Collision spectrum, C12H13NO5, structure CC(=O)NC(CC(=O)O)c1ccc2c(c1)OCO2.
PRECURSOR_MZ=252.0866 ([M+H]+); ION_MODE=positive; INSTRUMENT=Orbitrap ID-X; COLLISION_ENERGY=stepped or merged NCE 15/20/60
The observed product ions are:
60.0443 (107, C2H6NO+), 65.0384 (216, C5H5+), 91.0541 (105, C7H7+), 93.0333 (139, C6H5O+), 111.0439 (532), 123.0440 (188, C7H7O2+), 151.0389 (741, C8H7O3+), 193.0495 (999, C10H9O4+)
